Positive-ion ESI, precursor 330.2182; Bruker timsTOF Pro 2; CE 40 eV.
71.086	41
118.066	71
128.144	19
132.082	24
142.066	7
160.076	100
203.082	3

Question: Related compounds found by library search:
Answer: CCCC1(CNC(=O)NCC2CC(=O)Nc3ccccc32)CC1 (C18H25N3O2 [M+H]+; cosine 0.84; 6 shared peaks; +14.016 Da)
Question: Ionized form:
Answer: [M+H]+
Question: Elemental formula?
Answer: C19H27N3O2
Question: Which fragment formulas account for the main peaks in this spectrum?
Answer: 160.076 C10H10NO+, 132.082 C9H10N+, 128.144 C8H18N+, 118.066 C8H8N+, 71.086 C5H11+
Question: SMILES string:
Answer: CC(C)C(C)N(C(=O)NCC1CC(=O)Nc2ccccc21)C1CC1
